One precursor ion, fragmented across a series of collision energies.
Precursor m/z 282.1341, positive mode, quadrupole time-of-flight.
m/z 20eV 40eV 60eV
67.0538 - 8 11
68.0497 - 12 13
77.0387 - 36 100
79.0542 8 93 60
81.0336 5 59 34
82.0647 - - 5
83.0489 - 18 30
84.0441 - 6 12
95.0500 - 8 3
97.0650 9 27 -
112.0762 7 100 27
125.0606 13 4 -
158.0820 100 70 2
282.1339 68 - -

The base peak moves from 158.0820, C7H12NO3+, at the lowest energy to 77.0387, C6H5+, at the highest.
What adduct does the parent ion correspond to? [M+H]+. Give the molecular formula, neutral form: C14H19NO5. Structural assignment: O=C(C1CC2CCC1O2)N1CC2CCOC2(C(=O)O)C1.
